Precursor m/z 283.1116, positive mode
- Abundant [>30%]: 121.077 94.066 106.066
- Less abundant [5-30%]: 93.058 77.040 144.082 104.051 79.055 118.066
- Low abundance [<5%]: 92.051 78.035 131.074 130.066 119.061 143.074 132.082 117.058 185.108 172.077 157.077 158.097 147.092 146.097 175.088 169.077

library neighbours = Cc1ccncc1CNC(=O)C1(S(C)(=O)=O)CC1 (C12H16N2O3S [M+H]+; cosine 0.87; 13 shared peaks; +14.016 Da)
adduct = [M+H]+
neutral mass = 282.1038
candidate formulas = C11H12F2N6O (+0.9 ppm), C13H18N2O3S (+1.8 ppm), C8H19ClN6OS (+4.8 ppm); 30 CHNOPSFCl formulas within 10 ppm
formula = C13H18N2O3S
smiles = Cc1cccnc1CNC(=O)C1(S(C)(=O)=O)CCC1
name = 1-methanesulfonyl-N-[(3-methylpyridin-2-yl)methyl]cyclobutane-1-carboxamide
instrument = Bruker timsTOF Pro 2
collision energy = 60 eV
ccs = 158.8
